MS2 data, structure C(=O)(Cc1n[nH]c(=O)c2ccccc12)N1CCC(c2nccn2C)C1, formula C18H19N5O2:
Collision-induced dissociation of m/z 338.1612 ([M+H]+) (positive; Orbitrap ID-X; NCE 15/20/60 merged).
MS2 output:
**over 30%** 123.0916,152.1181,338.1609
**5 to 30%** 70.0650,83.0603,95.0603,103.0541,121.0760,159.0552,187.0502
**up to 5%** 109.0759,131.0491
